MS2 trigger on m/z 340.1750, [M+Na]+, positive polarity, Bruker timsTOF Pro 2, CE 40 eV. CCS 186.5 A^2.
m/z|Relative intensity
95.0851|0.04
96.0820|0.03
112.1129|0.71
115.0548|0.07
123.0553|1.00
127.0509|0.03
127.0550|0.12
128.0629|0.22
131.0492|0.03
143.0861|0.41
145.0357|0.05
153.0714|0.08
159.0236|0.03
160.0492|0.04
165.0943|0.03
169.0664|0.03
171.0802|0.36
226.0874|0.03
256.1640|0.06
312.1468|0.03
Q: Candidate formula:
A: C16H23N5O2
Q: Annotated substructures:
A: amide; pyrazole
Q: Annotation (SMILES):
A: Cc1nc(C2(NC(=O)c3n[nH]c(C)c3C)CCCCCC2)no1
